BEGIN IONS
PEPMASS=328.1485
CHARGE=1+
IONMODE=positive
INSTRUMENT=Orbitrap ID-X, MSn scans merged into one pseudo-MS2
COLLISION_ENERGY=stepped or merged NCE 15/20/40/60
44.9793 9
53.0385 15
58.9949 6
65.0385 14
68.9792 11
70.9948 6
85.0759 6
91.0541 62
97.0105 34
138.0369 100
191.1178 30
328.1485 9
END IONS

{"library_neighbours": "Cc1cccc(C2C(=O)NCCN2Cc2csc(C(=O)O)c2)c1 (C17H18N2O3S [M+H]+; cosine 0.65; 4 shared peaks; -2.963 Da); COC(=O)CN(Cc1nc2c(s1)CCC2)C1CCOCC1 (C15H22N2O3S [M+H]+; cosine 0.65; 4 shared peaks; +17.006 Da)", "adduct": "[M+H]+", "neutral_mass": "327.1405", "candidate_formulas": "C13H24F2NO4P (+0.4 ppm), C15H22FN3O2S (-1.4 ppm), C12H20F3N3O4 (+1.9 ppm), C18H21N3OS (+2.1 ppm), C17H26ClNOS (-3.5 ppm); 19 CHNOPSFCl formulas within 5 ppm", "formula": "C18H21N3OS", "groups": "lactam; tertiary amine; benzene ring; piperazine; thiazole", "smiles": "O=C1CN(Cc2nc3c(s2)CCC3)CCN1Cc1ccccc1"}
